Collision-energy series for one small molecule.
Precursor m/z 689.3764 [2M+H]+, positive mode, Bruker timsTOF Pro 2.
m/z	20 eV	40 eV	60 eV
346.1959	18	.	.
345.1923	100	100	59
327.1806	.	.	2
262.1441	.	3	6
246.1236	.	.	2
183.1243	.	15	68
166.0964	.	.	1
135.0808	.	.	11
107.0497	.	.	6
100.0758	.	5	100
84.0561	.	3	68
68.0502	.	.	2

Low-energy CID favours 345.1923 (C18H25N4O3+), whereas high-energy CID favours 100.0758 (C5H10NO+).
1. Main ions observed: 345.1923 C18H25N4O3+, 183.1243 C8H15N4O+, 135.0808 C9H11O+, 100.0758 C5H10NO+, 84.0561 C3H6N3+
2. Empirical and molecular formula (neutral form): C18H24N4O3
3. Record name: 2-(4-ethoxyphenyl)-1-[(2S,4R)-4-methoxy-2-(4-methyl-4H-1,2,4-triazol-3-yl)pyrrolidin-1-yl]ethan-1-one
4. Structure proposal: Cn1cnnc1C1CC(OC)CN1C(=O)Cc1ccc(OCC)cc1
